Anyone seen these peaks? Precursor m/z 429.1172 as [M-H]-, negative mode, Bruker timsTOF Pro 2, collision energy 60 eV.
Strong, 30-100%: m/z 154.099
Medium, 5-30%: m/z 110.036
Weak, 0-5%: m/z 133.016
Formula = C18H24ClFN4O3S
Smiles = CCN(CC)Cc1nc(C2(NS(=O)(=O)c3cc(F)cc(Cl)c3)CCCC2)no1
